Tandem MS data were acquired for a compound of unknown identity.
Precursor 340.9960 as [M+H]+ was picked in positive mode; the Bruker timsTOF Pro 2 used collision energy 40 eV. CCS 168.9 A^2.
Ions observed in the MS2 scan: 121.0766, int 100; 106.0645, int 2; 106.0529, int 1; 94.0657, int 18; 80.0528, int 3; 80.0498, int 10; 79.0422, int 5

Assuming [M+H]+, subtracting the adduct gives 340.9960 - 1.0073 = 339.9887 Da for the neutral.
Elemental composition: C13H13BrN2O2S, +1.8 ppm, RDBE 8.
Diagnostic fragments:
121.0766 C7H9N2+, loss of C6H5BrO2S
94.0657 C6H8N+, loss of C7H6BrNO2S
80.0498 C5H6N+, loss of C8H8BrNO2S
79.0422 C5H5N+, loss of C8H9BrNO2S
Bond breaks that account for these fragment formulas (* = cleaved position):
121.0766 *NC(C)c1ccncc1
94.0657 *C(*)c1ccncc1
80.0498 *c1ccncc1
79.0422 *c1ccncc1
The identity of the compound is CC(NS(=O)(=O)c1ccccc1Br)c1ccncc1, formula C13H13BrN2O2S.
